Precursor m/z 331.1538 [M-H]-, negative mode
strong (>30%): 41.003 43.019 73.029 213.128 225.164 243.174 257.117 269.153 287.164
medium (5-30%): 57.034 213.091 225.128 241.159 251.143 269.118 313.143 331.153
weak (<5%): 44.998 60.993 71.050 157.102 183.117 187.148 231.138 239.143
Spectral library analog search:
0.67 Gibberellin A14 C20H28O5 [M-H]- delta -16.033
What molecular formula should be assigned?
C19H24O5
Any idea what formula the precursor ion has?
C19H23O5-
Main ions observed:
257.117 C16H17O3-, 213.128 C15H17O-, 43.019 C2H3O-
What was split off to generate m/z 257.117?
C3H6O2
NP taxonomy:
Terpenoids > Diterpenoids
Annotation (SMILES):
C=C1CC23CC1CCC2C12CCC(O)C(C)(C(=O)O1)C2C3C(=O)O
Which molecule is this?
Gibberellin A4
MS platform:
Orbitrap ID-X
CE:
NCE 45
